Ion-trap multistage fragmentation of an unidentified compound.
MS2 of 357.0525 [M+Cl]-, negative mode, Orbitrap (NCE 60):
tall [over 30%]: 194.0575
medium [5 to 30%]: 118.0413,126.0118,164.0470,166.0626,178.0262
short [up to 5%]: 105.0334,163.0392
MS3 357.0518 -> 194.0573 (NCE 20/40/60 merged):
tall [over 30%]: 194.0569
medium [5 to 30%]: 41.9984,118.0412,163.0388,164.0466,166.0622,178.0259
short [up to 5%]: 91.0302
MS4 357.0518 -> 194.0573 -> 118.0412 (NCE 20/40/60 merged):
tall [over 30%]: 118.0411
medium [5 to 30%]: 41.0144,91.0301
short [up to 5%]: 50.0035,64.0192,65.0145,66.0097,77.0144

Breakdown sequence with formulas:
C14H15Cl2N4O3- -(C6H7Cl2N)-> C8H8N3O3- -(C2H4O3)-> C6H4N3-
Give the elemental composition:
C14H15ClN4O3
Name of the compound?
2-[2-AMINO-4-(METHOXYMETHYL)-6-OXO-1,6-DIHYDROPYRIMIDIN-1-YL]-N-(4-CHLOROPHENYL)ACETAMIDE
Candidate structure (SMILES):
COCc1cc(=O)n(CC(=O)Nc2ccc(Cl)cc2)c(N)n1
